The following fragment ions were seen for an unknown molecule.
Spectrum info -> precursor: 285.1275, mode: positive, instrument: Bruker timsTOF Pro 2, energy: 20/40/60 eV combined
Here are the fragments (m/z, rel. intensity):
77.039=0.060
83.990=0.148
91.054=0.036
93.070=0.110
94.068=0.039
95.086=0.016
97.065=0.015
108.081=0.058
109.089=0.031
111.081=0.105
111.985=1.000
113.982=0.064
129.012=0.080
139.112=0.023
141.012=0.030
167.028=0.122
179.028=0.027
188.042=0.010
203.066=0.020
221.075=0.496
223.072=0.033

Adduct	[M+H]+
Neutral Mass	284.1195
Formula	C13H20N2O3S
Rdbe	5
Groups	amide; alcohol; thiazole
Smiles	CCOC1CC(O)(CNC(=O)c2cscn2)C1(C)C
